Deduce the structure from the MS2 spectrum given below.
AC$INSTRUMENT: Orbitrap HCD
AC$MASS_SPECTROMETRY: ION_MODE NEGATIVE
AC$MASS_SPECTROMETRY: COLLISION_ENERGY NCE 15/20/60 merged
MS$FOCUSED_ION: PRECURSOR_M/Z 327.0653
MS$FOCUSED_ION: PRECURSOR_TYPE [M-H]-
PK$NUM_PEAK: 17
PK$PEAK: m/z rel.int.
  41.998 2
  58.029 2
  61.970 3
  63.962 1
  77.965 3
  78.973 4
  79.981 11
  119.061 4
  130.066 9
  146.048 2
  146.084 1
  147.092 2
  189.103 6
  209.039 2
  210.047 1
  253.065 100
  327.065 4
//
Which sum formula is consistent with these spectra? C13H16N2O6S
Assigned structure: CC(=O)N1CCCc2cc(S(=O)(=O)NOCC(=O)O)ccc21
